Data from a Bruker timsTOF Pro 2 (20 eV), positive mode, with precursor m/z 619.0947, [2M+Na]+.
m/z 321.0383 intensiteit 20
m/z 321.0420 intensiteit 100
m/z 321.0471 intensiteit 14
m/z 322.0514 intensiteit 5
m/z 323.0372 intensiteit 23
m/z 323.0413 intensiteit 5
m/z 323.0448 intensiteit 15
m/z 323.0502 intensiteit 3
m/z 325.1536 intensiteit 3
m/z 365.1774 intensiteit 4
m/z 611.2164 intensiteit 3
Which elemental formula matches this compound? C13H12ClFN2O3. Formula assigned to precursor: C26H24Cl2F2N4NaO6+.
